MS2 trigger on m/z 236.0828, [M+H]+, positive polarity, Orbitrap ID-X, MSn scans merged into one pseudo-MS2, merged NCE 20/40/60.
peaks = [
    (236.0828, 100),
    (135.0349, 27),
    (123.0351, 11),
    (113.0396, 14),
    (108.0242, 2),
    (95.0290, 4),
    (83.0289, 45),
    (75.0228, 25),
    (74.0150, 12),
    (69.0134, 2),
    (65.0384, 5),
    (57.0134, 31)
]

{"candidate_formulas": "C11H10FN3O2 (-0.8 ppm), C14H9N3O (+4.1 ppm), C6H13F4N3S (-4.7 ppm); 7 CHNOPSFCl formulas within 5 ppm", "formula": "C11H10FN3O2", "smiles": "CCc1nc(C(=O)O)nn1-c1ccccc1F"}
